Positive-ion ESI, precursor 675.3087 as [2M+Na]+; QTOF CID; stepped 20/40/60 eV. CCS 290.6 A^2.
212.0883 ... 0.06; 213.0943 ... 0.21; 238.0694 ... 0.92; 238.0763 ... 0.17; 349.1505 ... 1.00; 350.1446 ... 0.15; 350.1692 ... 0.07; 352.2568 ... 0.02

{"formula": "C15H18N8O", "precursor_ion": "C30H36N16NaO2+", "fragments": "349.1505 C15H18N8NaO+, 238.0694 C10H9N5NaO+", "smiles": "Cc1cc(C)nc(-n2nccc2NC(=O)NCCn2cccn2)n1"}
